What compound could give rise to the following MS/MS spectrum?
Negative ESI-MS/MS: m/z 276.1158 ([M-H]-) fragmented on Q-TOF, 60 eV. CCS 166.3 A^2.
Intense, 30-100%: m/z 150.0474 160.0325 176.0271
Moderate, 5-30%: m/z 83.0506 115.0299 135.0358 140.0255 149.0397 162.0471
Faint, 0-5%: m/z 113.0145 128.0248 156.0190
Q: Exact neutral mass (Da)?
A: 277.1227
Q: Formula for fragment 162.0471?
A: C8H5FN3-
Q: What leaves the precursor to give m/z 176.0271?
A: C6H12O
Q: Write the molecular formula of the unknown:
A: C14H16FN3O2
Q: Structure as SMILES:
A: CC(C)C1(C(=O)Nc2nc3ccc(F)cc3[nH]2)COC1
